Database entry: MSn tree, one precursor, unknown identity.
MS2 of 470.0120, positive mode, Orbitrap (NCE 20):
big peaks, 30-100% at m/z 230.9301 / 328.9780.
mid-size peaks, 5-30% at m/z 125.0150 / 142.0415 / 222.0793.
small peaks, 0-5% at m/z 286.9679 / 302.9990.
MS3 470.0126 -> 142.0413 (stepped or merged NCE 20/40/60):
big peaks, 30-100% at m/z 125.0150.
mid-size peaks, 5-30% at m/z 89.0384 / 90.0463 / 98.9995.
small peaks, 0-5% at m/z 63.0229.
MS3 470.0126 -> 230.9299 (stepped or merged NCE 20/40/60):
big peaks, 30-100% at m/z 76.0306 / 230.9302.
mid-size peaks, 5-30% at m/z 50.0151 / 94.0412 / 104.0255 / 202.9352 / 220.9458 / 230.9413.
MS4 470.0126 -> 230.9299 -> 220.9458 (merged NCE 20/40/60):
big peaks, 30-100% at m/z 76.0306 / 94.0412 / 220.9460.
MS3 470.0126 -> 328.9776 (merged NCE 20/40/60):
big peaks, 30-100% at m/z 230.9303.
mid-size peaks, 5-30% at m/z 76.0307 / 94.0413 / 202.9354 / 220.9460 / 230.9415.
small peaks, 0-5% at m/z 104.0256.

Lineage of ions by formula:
C18H18ClIN3O2+ -(C11H9IN2O2)-> C7H9ClN+
C18H18ClIN3O2+ -(C11H14ClN3O)-> C7H4IO+
C18H18ClIN3O2+ -(C7H8ClN)-> C11H10IN2O2+
Q: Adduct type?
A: [M+H]+
Q: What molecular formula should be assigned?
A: C18H17ClIN3O2
Q: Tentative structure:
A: C(C)(CC(=O)NCc1ccc(Cl)cc1)=NNC(=O)c1cccc(I)c1
